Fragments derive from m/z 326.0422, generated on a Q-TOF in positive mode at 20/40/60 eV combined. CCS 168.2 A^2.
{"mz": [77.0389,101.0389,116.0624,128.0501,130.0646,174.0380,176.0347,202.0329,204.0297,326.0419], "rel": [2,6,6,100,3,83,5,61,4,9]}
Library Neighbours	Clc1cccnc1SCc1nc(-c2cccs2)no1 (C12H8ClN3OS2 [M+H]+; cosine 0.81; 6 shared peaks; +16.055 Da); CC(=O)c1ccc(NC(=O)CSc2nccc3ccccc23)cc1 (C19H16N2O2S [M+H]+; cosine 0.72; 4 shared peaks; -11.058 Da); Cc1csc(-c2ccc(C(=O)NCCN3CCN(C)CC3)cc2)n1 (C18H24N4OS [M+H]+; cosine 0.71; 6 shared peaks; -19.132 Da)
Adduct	[M+H]+
Neutral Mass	325.0344
Formula	C16H11N3OS2
Precursor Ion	C16H12N3OS2+
Fragments	174.0380 C10H8NS+; 130.0646 C9H8N+; 128.0501 C9H6N+
Groups	thioether; benzene ring; pyridine; thiophene
Smiles	c1csc(-c2noc(CSc3ccc4ccccc4n3)n2)c1
